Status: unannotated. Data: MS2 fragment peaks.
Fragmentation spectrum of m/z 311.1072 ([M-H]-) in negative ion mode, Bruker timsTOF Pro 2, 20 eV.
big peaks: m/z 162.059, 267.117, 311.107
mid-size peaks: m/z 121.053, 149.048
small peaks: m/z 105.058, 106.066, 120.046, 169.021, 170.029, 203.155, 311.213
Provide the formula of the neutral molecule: C14H20N2O4S. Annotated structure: N1(S(=O)(=O)N(C)c2ccc(C(=O)O)cc2)CCCC(C)C1.
